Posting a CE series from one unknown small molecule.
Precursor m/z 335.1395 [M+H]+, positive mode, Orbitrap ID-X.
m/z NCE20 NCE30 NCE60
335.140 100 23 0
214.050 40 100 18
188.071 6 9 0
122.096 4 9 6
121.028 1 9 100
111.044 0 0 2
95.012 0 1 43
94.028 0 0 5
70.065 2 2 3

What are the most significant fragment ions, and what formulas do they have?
214.050 C12H8NO3+, 95.012 C5H3O2+
Which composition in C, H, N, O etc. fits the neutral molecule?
C20H18N2O3
Deduced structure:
Cc1cc(C)cc(NC(=O)c2ccc(NC(=O)c3ccco3)cc2)c1
What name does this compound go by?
N-{4-[(3,5-dimethylanilino)carbonyl]phenyl}-2-furamide
